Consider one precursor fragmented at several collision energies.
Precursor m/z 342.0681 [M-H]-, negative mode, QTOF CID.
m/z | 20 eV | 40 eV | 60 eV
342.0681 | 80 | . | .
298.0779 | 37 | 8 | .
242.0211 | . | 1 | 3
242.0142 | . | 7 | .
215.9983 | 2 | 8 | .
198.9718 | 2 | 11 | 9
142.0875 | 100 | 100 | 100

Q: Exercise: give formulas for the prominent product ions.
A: 298.0779 C15H18Cl2NO-; 198.9718 C9H5Cl2O-; 142.0875 C7H12NO2-
Q: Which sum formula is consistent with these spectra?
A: C16H19Cl2NO3
Q: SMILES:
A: CC1CCC(C(=O)O)CN1C(=O)CCc1ccc(Cl)c(Cl)c1
Q: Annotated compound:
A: 1-[3-(3,4-dichlorophenyl)propanoyl]-6-methylpiperidine-3-carboxylic acid
